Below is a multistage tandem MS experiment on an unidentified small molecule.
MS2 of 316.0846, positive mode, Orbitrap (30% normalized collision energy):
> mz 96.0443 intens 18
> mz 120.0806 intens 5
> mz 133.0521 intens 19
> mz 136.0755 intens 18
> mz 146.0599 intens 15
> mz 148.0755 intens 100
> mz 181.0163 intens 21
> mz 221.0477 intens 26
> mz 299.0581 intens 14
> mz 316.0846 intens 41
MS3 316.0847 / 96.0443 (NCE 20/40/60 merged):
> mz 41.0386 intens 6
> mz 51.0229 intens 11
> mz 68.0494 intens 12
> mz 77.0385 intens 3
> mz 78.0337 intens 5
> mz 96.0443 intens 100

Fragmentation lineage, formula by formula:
C16H15ClN3O2+, minus C11H9ClN2O gives C5H6NO+
PRECURSOR_TYPE: [M+H]+. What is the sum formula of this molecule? C16H14ClN3O2. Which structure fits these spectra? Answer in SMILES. Clc1ccc2oc(N3CC(COc4cccnc4)C3)nc2c1.
